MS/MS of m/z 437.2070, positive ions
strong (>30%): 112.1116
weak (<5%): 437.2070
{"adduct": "[M+H]+", "candidate_formulas": "C25H28N2O5 (-0.2 ppm), C19H33ClF4O4 (-1.4 ppm), C17H36Cl2F2N4S (-2.0 ppm), C19H34Cl2N4O3 (-2.5 ppm), C15H35ClFN4O5P (-4.7 ppm); 77 CHNOPSFCl formulas within 5 ppm", "formula": "C25H28N2O5", "smiles": "COc1ccc(-c2c(NC(=O)CN3CCC(C)CC3)oc3ccccc3c2=O)cc1OC", "instrument": "Orbitrap ID-X", "collision_energy": "NCE 20%"}
